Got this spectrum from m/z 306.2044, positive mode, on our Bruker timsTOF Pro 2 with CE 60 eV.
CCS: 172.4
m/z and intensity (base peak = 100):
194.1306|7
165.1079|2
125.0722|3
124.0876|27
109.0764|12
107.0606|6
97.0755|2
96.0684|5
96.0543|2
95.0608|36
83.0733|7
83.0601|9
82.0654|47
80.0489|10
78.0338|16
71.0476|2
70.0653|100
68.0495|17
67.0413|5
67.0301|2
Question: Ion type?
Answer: [M+H]+
Question: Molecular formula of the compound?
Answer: C14H23N7O
Question: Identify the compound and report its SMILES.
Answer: CCCn1nnnc1CN1CCCC1c1noc(C(C)C)n1
Question: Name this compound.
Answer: 5-({2-[5-(propan-2-yl)-1,2,4-oxadiazol-3-yl]pyrrolidin-1-yl}methyl)-1-propyl-1H-1,2,3,4-tetrazole
